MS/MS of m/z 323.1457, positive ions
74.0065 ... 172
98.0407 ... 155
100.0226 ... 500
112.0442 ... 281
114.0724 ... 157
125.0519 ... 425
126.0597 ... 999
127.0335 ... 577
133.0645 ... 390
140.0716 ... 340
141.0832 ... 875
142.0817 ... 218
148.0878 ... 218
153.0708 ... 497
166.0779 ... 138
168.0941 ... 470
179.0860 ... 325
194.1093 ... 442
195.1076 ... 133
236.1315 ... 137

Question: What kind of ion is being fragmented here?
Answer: [M+H]+
Question: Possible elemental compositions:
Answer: C14H19FN6S (+2.6 ppm), C13H20F6O2 (+5.2 ppm), C16H20ClFN4 (+7.4 ppm); 40 CHNOPSFCl formulas within 10 ppm
Question: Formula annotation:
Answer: C14H19FN6S
Question: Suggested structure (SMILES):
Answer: CCc1nsc(N2CCN(c3ncnc(CC)c3F)CC2)n1
Question: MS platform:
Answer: Bruker timsTOF Pro 2
Question: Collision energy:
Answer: 60 eV
Question: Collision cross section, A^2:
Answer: 177.1
